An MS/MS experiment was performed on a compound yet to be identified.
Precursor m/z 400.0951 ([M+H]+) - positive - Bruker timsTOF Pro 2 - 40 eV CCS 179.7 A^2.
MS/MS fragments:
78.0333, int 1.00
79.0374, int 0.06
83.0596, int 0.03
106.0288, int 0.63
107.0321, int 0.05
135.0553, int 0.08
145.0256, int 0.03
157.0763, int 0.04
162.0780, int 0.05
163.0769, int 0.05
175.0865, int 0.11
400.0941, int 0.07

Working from [M+H]+: M = 400.0951 - 1.0073 = 399.0878 Da.
Accurate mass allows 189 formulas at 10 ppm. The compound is C17H16F3N3O3S (+3.4 ppm, 10 rings plus double bonds).
Assign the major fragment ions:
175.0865 C10H11N2O+, loss of C7H6F3NO2S
162.0780 C9H10N2O+, loss of C8H7F3NO2S
157.0763 C10H9N2+, loss of C7H8F3NO3S
145.0256 C7H4F3+, loss of C10H13N3O3S
135.0553 C7H7N2O+, loss of C10H10F3NO2S
106.0288 C6H4NO+, loss of C11H13F3N2O2S
83.0596 C4H7N2+, loss of C13H10F3NO3S
78.0333 C5H4N+, loss of C12H13F3N2O3S
Substructures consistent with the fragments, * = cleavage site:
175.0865 *C1CCN(C(=O)c2ccccn2)C1
162.0780 *CCN(C*)C(=O)c1ccccn1
145.0256 *c1ccccc1C(F)(F)F
106.0288 *C(=O)c1ccccn1
All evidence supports C17H16F3N3O3S with the connectivity O=C(c1ccccn1)N1CCC(NS(=O)(=O)c2ccccc2C(F)(F)F)C1.
